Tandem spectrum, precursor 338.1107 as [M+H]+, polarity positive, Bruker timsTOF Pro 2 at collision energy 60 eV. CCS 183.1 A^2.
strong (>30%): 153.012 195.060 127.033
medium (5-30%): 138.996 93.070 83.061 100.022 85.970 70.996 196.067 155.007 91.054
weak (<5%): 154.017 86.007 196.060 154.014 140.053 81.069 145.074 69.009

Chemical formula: C14H19N5OS2. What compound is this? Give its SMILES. CNc1nc(CNC(=O)Nc2nc3c(s2)CC(C)CC3)cs1. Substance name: 1-(6-methyl-4,5,6,7-tetrahydro-1,3-benzothiazol-2-yl)-3-{[2-(methylamino)-1,3-thiazol-4-yl]methyl}urea.
